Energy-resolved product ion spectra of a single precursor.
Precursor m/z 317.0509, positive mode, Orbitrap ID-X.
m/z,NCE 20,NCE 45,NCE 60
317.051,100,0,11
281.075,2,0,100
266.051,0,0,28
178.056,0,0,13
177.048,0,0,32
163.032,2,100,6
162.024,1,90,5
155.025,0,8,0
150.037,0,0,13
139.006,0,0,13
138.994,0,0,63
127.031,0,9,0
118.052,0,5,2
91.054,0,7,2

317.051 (C16H14ClN2OS+) is most intense at low collision energy but is overtaken by 281.075 (C16H13N2OS+) at high collision energy.
Q: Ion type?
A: [M+H]+
Q: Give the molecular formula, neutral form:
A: C16H13ClN2OS
Q: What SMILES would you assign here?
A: Cc1cc(C)c2c(N)c(C(=O)c3cccc(Cl)c3)sc2n1
